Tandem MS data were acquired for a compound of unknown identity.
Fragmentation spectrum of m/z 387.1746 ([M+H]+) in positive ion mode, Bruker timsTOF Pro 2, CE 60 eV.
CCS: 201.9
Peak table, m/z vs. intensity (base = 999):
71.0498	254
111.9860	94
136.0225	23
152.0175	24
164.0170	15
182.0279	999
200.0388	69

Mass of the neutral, [M+H]+ basis: 387.1746 - 1.0073 = 386.1673 Da
Only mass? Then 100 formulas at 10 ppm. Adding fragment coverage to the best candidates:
C14H26N8OS2 +0.6 ppm, 27%
C18H27FN2O4S -0.6 ppm, 99%
C21H26N2O3S +2.4 ppm, 99%
C13H22N8O6 +2.8 ppm, 89%
C11H24F2N8O3S +3.4 ppm, 28%
Equal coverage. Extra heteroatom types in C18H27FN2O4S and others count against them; C21H26N2O3S stands (+2.4 ppm, RDBE 10).
Major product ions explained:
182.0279 C8H8NO2S+, loss of C13H19NO
111.9860 C4H2NOS+, loss of C17H25NO2
71.0498 C4H7O+, loss of C17H20N2O2S
Which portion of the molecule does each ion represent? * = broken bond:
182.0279 *C(=O)c1csc(C2CCCO2)n1
111.9860 *C(=O)c1csc(*)n1
71.0498 *C1CCCO1
The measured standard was 4-(3,4-dimethylphenoxy)-1-[2-(oxolan-2-yl)-1,3-thiazole-4-carbonyl]piperidine (C21H26N2O3S), SMILES Cc1ccc(OC2CCN(C(=O)c3csc(C4CCCO4)n3)CC2)cc1C.
